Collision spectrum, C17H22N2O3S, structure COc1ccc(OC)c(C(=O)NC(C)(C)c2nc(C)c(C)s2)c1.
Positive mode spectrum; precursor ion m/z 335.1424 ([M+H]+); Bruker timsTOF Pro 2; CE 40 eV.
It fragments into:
87.0265; I=70 / 114.0376; I=24 (C5H8NS+) / 154.0694; I=999 (C8H12NS+) / 156.0654; I=47 / 165.0557; I=93 (C9H9O3+)
Ion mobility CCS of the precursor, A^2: 180.6
